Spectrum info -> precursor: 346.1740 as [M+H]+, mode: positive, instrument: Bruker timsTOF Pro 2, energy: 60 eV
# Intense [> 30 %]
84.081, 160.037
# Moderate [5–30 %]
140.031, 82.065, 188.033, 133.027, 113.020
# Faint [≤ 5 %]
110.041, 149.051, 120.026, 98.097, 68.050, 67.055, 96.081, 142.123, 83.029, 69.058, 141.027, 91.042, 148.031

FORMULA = C16H22F3N3O2
SMILES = CC1C(N(C)CCO)CCN1C(=O)Cc1cnccc1C(F)(F)F
